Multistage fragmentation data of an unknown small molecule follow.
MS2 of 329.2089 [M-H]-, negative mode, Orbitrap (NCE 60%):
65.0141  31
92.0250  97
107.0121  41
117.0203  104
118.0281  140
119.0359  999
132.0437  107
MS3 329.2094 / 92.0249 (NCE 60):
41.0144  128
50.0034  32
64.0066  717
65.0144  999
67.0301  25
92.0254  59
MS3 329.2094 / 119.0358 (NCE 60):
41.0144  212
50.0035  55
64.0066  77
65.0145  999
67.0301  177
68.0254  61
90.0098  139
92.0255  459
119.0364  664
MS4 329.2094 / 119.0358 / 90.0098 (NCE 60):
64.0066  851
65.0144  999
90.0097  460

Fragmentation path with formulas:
C17H25N6O-, minus C12H22N2O gives C5H3N4-, minus CH3N gives C4N3-
Chemical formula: C17H26N6O. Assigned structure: CC1CC(C)CN(C(C)(C)CNC(=O)c2ncnc3nc[nH]c23)C1.
